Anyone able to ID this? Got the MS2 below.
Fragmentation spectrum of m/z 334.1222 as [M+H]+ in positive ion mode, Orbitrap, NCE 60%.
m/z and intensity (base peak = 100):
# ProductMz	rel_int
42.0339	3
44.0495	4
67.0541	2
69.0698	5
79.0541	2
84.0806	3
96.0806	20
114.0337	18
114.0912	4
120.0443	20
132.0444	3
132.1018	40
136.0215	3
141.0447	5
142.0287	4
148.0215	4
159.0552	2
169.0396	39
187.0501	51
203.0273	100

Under [M+H]+, neutral M equals 334.1222 - 1.0073 = 333.1149 Da.
Tolerance 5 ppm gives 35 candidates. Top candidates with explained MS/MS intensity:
C8H21ClFN7O2S -0.2 ppm, 84%
C10H18F3N3O6 +0.5 ppm, 55%
C16H19N3O3S +0.6 ppm, 100%
C15H21ClFNO4 +1.8 ppm, 61%
Fragment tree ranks C16H19N3O3S first (+0.6 ppm, RDBE 9).
How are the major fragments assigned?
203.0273 C10H7N2OS+, loss of C6H13NO2
132.1018 C6H14NO2+, loss of C10H6N2OS
120.0443 C7H6NO+, loss of C9H14N2O2S
96.0806 C6H10N+, loss of C10H10N2O3S
69.0698 C5H9+, loss of C11H11N3O3S
Substructure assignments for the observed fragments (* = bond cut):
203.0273 *C(=O)c1ncsc1Nc1ccccc1
132.1018 *N1CC(CO)C(CO)C1
We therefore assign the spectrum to O=C(c1ncsc1Nc1ccccc1)N1CC(CO)C(CO)C1, a compound of formula C16H19N3O3S.
